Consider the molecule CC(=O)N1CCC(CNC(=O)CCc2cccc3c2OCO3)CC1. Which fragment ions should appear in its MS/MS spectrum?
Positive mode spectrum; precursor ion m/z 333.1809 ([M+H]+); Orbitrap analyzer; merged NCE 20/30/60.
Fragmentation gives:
Major:
98.096 [C6H12N+], 135.044 [C8H7O2+], 140.107 [C8H14NO+], 157.134 [C8H17N2O+], 333.181 [C18H25N2O4+]
Moderate:
91.054 [C7H7+], 149.060 [C9H9O2+]
Minor:
79.054 [C6H7+], 119.049 [C8H7O+], 177.055 [C10H9O3+], 291.171 [C16H23N2O3+]
